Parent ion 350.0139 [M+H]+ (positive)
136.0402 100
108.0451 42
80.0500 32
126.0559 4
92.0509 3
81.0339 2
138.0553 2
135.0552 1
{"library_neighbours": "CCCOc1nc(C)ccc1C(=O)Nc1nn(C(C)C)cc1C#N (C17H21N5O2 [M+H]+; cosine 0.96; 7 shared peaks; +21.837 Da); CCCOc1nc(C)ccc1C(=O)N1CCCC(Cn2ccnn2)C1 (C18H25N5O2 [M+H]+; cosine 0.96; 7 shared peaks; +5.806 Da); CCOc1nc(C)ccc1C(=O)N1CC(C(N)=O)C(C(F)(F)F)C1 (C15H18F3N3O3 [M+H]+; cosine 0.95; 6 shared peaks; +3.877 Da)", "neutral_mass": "349.0062", "formula": "C14H12BrN3O3", "precursor_ion": "C14H13BrN3O3+", "fragments": "108.0451 C6H6NO+; 92.0509 C6H6N+; 80.0500 C5H6N+", "groups": "pyridine; furan; aryl bromide", "name": "3-[3-(5-bromofuran-2-yl)-1,2,4-oxadiazol-5-yl]-2-ethoxy-6-methylpyridine", "smiles": "CCOc1nc(C)ccc1-c1nc(-c2ccc(Br)o2)no1", "instrument": "Bruker timsTOF Pro 2", "collision_energy": "60 eV", "ccs": "175.8"}
